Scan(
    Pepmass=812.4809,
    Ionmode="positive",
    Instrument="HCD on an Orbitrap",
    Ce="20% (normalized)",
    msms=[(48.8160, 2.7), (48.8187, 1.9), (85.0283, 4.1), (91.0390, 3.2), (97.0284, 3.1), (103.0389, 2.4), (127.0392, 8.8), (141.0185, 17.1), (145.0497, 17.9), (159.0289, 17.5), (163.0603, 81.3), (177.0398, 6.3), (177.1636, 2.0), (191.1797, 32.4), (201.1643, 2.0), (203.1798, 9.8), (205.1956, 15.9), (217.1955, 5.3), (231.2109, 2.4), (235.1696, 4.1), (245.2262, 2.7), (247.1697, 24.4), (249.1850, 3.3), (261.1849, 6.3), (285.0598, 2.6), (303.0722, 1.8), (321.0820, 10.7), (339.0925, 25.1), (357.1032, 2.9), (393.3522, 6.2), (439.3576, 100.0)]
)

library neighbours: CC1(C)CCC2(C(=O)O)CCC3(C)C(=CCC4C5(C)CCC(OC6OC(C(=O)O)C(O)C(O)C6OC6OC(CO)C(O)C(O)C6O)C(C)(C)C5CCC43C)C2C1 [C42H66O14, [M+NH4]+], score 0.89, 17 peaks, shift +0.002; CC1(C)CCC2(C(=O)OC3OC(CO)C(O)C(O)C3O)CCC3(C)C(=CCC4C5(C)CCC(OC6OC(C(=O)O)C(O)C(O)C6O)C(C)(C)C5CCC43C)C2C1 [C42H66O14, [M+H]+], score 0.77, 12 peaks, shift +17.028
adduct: [M+NH4]+
formula: C42H66O14
smiles: CC1(C)CCC2(C(=O)O)CCC3(C)C(=CCC4C5(C)CCC(OC6OC(C(=O)O)C(O)C(OC7OC(CO)C(O)C(O)C7O)C6O)C(C)(C)C5CCC43C)C2C1
name: Calenduloside G
reported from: Aralia elata, Aralia armata
